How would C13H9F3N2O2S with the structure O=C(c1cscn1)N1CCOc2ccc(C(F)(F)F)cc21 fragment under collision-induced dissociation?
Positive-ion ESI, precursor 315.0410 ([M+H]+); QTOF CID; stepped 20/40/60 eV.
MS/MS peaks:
83.9903 (16, C3H2NS+), 111.9855 (100, C4H2NOS+), 113.9815 (5), 295.0347 (8, C13H9F2N2O2S+), 315.0416 (7, C13H10F3N2O2S+)
Ion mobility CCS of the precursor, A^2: 161.7
